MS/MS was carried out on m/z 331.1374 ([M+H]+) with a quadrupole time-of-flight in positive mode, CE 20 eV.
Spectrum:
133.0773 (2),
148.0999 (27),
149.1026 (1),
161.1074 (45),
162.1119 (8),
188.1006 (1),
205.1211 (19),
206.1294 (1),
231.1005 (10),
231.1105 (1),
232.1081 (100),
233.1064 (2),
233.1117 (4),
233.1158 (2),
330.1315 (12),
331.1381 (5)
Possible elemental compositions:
C14H17F3N4O2 (-0.7 ppm), C10H23ClN4O6 (-1.5 ppm), C17H24F2S2 (+4.2 ppm), C12H25ClFN2O3P (+7.8 ppm); 56 CHNOPSFCl formulas within 10 ppm
Best-fit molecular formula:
C14H17F3N4O2
Label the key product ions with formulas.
330.1315 C14H17F3N4O2+, 232.1081 C12H14N3O2+, 161.1074 C10H13N2+, 148.0999 C9H12N2+
SMILES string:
CN1CCN(CC(=O)NC(=O)NCC(F)(F)F)c2ccccc21
